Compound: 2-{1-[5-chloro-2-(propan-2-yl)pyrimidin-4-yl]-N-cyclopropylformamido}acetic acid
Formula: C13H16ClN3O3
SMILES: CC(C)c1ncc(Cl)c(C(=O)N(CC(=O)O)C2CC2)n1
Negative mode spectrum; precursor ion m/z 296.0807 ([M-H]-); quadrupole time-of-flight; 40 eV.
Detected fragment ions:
(169.0549,100) | (186.1047,13) C11H12N3- | (155.0411,11) | (170.0712,11) | (188.1217,10)
(157.0627,10) | (173.0953,9)
